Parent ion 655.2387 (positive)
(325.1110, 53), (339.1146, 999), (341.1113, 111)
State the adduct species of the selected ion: [2M+Na]+
Elemental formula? C17H20N2O2S
Which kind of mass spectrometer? Bruker timsTOF Pro 2
Collision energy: 20/40/60 eV combined
CCS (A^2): 250.2
